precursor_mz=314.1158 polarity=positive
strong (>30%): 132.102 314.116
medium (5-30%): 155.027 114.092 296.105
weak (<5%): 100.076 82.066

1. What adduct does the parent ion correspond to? [M+H]+
2. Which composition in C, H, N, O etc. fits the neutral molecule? C15H20ClNO4
3. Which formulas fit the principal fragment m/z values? 296.105 C15H19ClNO3+; 155.027 C8H8ClO+; 132.102 C6H14NO2+; 114.092 C6H12NO+; 100.076 C5H10NO+
4. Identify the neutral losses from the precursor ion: H2O (water) to 296.105
5. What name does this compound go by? 2-(5-chloro-2-methoxyphenyl)-1-[(2S,4S)-2-(hydroxymethyl)-4-methoxypyrrolidin-1-yl]ethan-1-one
6. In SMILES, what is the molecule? Clc1ccc(OC)c(CC(=O)N2CC(OC)CC2CO)c1
7. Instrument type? Bruker timsTOF Pro 2
8. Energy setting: 20 eV
9. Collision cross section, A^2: 169.9
